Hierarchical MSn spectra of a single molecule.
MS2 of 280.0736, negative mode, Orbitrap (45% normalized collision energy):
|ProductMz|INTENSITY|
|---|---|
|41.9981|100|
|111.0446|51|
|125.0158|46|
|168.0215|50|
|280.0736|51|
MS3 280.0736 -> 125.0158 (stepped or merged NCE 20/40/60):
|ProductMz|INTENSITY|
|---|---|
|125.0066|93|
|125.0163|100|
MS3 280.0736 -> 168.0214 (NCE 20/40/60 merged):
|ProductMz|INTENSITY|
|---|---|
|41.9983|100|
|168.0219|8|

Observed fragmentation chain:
C14H15ClNO3- -(C7H9NO3)-> C7H6Cl-
C14H15ClNO3- -(C6H8O2)-> C8H7ClNO-
1. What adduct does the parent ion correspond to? [M-H]-
2. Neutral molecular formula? C14H16ClNO3
3. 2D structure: Cc1ccc(C(=O)NC2CCC(C(=O)O)C2)cc1Cl
